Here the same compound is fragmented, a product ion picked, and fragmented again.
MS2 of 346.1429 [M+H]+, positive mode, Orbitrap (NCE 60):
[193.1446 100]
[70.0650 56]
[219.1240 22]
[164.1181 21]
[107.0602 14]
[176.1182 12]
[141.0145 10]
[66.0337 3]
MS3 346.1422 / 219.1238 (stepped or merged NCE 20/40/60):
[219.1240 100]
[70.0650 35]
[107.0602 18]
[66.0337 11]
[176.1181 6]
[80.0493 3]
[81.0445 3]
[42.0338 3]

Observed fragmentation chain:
C17H21ClN5O+, minus C6H6ClN gives C11H15N4O+
So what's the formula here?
C17H20ClN5O
What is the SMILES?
Cc1cc(N2CCCC2)nc(CNC(=O)Nc2ccccc2Cl)n1
